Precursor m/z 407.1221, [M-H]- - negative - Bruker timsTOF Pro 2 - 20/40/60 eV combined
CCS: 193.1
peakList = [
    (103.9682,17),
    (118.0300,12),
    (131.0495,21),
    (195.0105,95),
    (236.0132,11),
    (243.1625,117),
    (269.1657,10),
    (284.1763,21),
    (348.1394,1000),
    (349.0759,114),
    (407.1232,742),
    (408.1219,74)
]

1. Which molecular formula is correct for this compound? C18H24N4O3S2
2. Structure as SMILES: C1CCCC(C(C)CC(=O)Nc2ccc(S(=O)(=O)Nc3nncs3)cc2)C1
